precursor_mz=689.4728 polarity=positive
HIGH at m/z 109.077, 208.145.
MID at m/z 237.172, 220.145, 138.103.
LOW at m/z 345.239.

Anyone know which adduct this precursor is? [2M+H]+. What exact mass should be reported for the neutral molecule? 344.2325. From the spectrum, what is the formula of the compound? C18H28N6O. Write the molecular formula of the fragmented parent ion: C36H57N12O2+. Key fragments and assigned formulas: 237.172 C12H21N4O+; 220.145 C12H18N3O+; 208.145 C11H18N3O+; 138.103 C7H12N3+; 109.077 C6H9N2+. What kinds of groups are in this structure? lactam; secondary amine; pyrazole. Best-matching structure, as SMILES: [nH]1nc(C)c(CNCC2CCC(=O)N(CC)C2c2cnn(C)c2)c1C. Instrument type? Bruker timsTOF Pro 2. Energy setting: 40 eV. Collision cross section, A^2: 267.2.
